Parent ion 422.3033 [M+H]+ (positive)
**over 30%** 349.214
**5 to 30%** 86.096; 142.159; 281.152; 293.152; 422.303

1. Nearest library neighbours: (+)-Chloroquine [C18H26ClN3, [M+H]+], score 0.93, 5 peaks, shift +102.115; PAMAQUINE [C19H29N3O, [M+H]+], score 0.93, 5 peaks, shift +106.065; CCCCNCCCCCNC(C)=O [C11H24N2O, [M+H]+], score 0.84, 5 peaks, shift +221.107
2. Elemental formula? C24H35N7
3. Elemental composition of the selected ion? C24H36N7+
4. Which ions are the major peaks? 349.214 C20H25N6+; 293.152 C16H17N6+; 281.152 C15H17N6+
5. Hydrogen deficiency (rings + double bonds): 11
6. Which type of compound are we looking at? Aminoquinolines and derivatives
7. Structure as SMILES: CCN(CC)CCCC(C)Nc1nc(C)cc(Nc2ccc3nc(C)cc(N)c3c2)n1
8. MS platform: Orbitrap ID-X, MSn scans merged into one pseudo-MS2
9. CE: NCE 20/40/45/60 merged
